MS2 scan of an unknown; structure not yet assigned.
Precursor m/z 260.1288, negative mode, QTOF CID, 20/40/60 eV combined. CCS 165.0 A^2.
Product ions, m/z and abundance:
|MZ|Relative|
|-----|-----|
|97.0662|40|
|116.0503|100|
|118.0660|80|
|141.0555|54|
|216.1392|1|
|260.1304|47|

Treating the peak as [M-H]- leaves a neutral of 260.1288 + 1.0073 = 261.1361 Da.
10 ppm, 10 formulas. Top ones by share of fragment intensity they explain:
C15H19NO3 -1.6 ppm, 100%
C9H20N5O2P +2.4 ppm, 64%
C8H16FN7O2 +4.3 ppm, 64%
C11H15N7O +8.7 ppm, 80%
Alternative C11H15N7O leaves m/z 141.0555 unexplained; C15H19NO3 annotates it as C7H9O3-.
Note: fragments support C15H19NO3 best. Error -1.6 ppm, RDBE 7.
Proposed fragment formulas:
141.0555 C7H9O3-, loss of C8H9N
118.0660 C8H8N-, loss of C7H10O3
116.0503 C8H6N-, loss of C7H12O3
97.0662 C6H9O-, loss of C9H9NO2
Proposed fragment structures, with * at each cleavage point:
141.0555 *C(=O)CC(C)(C)CC(=O)O
118.0660 *N1CCc2ccccc21
116.0503 *N1CCc2ccccc21
Final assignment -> 5-(2,3-dihydro-1H-indol-1-yl)-3,3-dimethyl-5-oxopentanoic acid, C15H19NO3, CC(C)(CC(=O)O)CC(=O)N1CCc2ccccc21
